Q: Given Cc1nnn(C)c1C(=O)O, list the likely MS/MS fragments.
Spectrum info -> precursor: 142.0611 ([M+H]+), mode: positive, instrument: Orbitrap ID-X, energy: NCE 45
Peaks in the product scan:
intense (> 30 %)	42.0337; 57.0445; 68.0491; 98.0709; 142.0608
moderate (5–30 %)	41.0384; 54.0336; 55.0414; 58.0285; 83.0124
faint (≤ 5 %)	56.0492; 83.0236
